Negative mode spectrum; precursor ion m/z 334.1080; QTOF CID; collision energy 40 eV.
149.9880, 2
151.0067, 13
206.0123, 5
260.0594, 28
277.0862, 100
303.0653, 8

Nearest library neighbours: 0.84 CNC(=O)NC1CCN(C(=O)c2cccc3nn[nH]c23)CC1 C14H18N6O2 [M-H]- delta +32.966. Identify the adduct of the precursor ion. [M-H]-. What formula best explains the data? C15H18ClN5O2. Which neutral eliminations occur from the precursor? CH5N (methylamine) to 303.0653. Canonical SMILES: CNC(=O)NC1CCN(C(=O)c2n[nH]c3ccc(Cl)cc23)CC1.
